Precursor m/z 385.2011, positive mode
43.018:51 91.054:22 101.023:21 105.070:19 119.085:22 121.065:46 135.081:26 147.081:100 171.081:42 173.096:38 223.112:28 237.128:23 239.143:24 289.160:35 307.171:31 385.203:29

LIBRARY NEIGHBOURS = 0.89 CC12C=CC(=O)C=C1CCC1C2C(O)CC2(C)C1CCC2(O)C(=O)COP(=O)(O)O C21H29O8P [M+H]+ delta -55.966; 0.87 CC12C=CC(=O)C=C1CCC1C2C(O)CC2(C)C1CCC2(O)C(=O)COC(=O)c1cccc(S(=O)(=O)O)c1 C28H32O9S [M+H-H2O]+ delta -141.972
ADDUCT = [M+H-H2O]+
FORMULA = C23H30O6
FRAGMENTS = 173.096 C12H13O+; 171.081 C12H11O+; 147.081 C10H11O+; 121.065 C8H9O+; 43.018 C2H3O+
RDBE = 9
NP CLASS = Terpenoids / Steroids / Pregnane steroids
NAME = prednisolone acetate
SMILES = CC(=O)OCC(=O)C1(O)CCC2C3CCC4=CC(=O)C=CC4(C)C3C(O)CC21C
REPORTED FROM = Rehmannia glutinosa
INSTRUMENT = Orbitrap ID-X
COLLISION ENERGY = stepped or merged NCE 20/30/60
